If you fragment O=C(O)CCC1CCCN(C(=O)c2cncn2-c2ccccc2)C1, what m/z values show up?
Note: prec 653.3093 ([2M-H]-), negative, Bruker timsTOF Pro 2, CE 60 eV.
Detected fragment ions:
> 30 %: 326.151 [C18H20N3O3-]
5–30 %: 282.161 [C17H20N3O-]; 169.041 [C10H5N2O-]; 143.062 [C9H7N2-]
CCS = 248.6
